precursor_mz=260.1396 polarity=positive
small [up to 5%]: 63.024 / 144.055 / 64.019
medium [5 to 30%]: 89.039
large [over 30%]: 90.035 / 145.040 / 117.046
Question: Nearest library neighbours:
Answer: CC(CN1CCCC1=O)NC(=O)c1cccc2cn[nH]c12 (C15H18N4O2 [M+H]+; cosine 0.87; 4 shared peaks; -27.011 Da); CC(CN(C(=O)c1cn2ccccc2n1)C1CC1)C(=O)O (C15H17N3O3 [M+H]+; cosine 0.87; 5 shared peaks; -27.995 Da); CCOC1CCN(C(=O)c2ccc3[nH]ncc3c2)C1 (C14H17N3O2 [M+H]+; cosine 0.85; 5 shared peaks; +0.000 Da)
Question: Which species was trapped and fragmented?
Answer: [M+H]+
Question: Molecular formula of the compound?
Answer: C14H17N3O2
Question: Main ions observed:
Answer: 145.040 C8H5N2O+, 117.046 C7H5N2+
Question: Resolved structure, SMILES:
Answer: CC1COCCCN1C(=O)c1n[nH]c2ccccc12
Question: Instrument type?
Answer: Bruker timsTOF Pro 2
Question: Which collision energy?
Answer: 60 eV
Question: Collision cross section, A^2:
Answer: 156.7
